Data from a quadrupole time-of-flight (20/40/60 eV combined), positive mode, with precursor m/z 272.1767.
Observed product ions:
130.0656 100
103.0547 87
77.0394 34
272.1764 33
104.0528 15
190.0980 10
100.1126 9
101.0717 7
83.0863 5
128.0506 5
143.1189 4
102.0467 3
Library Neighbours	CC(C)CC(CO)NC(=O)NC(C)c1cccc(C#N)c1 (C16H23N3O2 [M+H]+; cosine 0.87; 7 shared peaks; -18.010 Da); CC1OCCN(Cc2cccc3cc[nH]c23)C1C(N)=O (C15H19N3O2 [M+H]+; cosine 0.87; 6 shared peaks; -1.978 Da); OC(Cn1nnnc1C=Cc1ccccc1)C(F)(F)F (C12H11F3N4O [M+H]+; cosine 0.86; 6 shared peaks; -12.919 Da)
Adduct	[M+H]+
Formula	C16H21N3O
Fragments	190.0980 C10H12N3O+, 130.0656 C9H8N+, 103.0547 C8H7+, 100.1126 C6H14N+, 77.0394 C6H5+
Diagnostic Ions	77.0394 = phenyl
Smiles	N#Cc1cccc(C(C)NC(=O)NC(CC)CC=C)c1
